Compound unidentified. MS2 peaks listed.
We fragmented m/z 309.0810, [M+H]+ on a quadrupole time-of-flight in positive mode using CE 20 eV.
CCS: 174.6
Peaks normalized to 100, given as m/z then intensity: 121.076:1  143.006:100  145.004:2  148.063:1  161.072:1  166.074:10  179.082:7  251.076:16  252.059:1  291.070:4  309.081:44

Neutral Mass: 308.0728
Precursor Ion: C15H15ClFN2O2+
Formula: C15H14ClFN2O2
Smiles: O=C(CO)Nc1cccc(NCc2ccc(Cl)c(F)c2)c1
Name: N-(3-{[(4-chloro-3-fluorophenyl)methyl]amino}phenyl)-2-hydroxyacetamide
